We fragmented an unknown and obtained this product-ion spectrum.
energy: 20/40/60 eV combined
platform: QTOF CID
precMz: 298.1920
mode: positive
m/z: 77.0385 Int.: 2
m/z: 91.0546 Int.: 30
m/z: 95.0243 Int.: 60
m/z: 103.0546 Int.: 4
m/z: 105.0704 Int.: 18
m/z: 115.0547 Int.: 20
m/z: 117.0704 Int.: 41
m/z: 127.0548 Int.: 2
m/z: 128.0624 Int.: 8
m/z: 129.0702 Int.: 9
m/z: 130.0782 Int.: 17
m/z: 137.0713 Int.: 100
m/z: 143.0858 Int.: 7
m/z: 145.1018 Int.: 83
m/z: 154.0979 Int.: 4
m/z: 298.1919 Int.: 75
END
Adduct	[M+H]+
Formula	C18H23N3O
Smiles	CC(C)n1cc(C(=O)NCC2CCCc3ccccc32)cn1
